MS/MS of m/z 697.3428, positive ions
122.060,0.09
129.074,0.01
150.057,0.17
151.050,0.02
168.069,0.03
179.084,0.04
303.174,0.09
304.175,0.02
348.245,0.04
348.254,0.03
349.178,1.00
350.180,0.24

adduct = [2M+H]+
formula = C18H24N2O5
rdbe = 8
smiles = CCOc1cccnc1C(=O)N1CCC(C2CCC(C(=O)O)O2)CC1
name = (2R,5S)-5-[1-(3-ethoxypyridine-2-carbonyl)piperidin-4-yl]oxolane-2-carboxylic acid
instrument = Bruker timsTOF Pro 2
collision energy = 20/40/60 eV combined
ccs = 253.3
